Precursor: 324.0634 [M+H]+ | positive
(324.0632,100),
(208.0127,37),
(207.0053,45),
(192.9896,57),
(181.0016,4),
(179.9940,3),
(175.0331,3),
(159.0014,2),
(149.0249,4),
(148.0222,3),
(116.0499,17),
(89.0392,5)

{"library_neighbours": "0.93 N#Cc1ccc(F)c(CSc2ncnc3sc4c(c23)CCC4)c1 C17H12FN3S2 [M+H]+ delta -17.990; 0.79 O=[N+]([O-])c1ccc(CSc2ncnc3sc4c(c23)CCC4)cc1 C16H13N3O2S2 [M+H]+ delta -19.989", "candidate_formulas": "C13H10FN3O6 (+2.4 ppm), C17H13N3S2 (+3.2 ppm), C9H14F4NO5P (+4.8 ppm), C8H11ClFN7O4 (+5.0 ppm), C13H13ClF3NO3 (+7.8 ppm); 82 CHNOPSFCl formulas within 10 ppm", "formula": "C17H13N3S2", "groups": "nitrile; thioether; benzene ring; thiophene; pyrimidine", "name": "4-({7-thia-9,11-diazatricyclo[6.4.0.0,2,6]dodeca-1(12),2(6),8,10-tetraen-12-ylsulfanyl}methyl)benzonitrile", "smiles": "N#Cc1ccc(CSc2ncnc3sc4c(c23)CCC4)cc1", "instrument": "Bruker timsTOF Pro 2", "collision_energy": "20/40/60 eV combined", "ccs": "180.9"}
